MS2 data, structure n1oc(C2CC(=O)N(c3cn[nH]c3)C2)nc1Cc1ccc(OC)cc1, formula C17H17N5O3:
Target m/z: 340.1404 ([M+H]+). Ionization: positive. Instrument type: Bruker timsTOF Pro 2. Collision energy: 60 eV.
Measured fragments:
strong (>30%): 121.065 [C8H9O+]
medium (5-30%): 77.039 [C6H5+] 91.055 [C7H7+] 78.046 [C6H6+] 148.064 [C6H6N5+] 96.056 [C4H6N3+] 163.087 [C9H11N2O+]
weak (<5%): 106.041 [C5H4N3+]
CCS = 172.8
